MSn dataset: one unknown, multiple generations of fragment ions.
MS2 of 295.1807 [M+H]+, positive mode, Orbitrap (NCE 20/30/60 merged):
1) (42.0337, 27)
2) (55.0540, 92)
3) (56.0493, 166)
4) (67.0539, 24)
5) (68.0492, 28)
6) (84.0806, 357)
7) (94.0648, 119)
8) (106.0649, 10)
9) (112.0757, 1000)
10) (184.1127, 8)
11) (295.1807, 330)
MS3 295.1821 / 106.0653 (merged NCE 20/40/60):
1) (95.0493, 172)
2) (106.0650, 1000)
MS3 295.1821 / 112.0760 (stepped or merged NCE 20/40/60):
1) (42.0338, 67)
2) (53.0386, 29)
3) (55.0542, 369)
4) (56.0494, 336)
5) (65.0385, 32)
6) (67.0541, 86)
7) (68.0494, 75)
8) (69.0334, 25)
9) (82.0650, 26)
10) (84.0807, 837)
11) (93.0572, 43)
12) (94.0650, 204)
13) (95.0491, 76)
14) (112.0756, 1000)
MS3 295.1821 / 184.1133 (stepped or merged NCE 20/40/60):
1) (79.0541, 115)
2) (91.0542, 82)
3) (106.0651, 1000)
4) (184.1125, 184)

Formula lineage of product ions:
C19H23N2O+, minus C12H15NO gives C7H8N+
C19H23N2O+, minus C13H13N gives C6H10NO+
C19H23N2O+, minus C6H9NO gives C13H14N+
Q: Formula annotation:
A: C19H22N2O
Q: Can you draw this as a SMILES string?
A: N1CCC(C(=O)Nc2ccccc2Cc2ccccc2)CC1
